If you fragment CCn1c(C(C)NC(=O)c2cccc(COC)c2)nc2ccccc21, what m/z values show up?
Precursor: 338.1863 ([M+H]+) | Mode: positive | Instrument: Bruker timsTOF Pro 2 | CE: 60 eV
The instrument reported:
Big peaks (above 30% of base peak): 89.0397 [C7H5+] / 145.0767 [C9H9N2+] | Mid-size peaks (5-30%): 91.0551 [C7H7+] / 92.0506 [C6H6N+] / 119.0613 [C7H7N2+] / 121.0655 [C8H9O+] / 132.0691 [C8H8N2+] / 144.0686 [C9H8N2+] / 149.0605 [C9H9O2+] / 157.0768 [C10H9N2+] / 158.0845 [C10H10N2+] / 173.1087 [C11H13N2+] | Small peaks (below 5%): 77.0401 [C6H5+] / 119.0501 [C8H7O+] / 131.0612 [C8H7N2+] / 143.0609 [C9H7N2+]
